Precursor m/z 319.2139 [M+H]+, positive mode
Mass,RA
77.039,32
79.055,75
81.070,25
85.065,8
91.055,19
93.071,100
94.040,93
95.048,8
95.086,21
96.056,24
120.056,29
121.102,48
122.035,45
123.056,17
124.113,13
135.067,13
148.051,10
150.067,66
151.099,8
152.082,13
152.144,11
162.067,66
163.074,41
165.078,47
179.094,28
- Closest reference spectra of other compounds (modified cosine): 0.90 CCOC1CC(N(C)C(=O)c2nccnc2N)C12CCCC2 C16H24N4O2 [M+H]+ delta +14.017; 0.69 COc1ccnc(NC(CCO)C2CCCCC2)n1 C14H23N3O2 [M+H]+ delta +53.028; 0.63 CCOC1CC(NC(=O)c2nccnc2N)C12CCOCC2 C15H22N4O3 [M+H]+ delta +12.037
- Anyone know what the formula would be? C17H26N4O2
- Fragment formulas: 162.067 C8H8N3O+; 150.067 C7H8N3O+; 94.040 C4H4N3+; 93.071 C7H9+; 79.055 C6H7+
- Structure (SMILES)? CCOC1CC(N(C)C(=O)c2nccnc2N)C12CCCCC2
- MS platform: Bruker timsTOF Pro 2
- Collision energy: 40 eV
- Collision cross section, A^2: 184.7
